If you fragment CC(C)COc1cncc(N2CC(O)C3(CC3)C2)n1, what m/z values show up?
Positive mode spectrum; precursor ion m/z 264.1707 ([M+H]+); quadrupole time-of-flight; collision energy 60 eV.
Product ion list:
67.029 28 C3H3N2+
77.039 28 C6H5+
80.050 18 C5H6N+
94.065 37 C6H8N+
95.024 48 C4H3N2O+
96.032 35 C4H4N2O+
96.056 28 C4H6N3+
124.051 100 C5H6N3O+
